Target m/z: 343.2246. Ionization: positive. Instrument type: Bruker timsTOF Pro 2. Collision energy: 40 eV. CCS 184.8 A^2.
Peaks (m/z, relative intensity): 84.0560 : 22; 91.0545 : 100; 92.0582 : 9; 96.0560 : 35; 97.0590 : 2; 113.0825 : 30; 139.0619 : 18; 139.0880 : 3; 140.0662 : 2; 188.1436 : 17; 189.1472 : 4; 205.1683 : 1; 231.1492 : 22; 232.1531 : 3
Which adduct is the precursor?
[M+H]+
Which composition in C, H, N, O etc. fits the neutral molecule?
C18H26N6O
Proposed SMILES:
CC1CN(Cc2ccccc2)CCC1NC(=O)NCc1ncnn1C
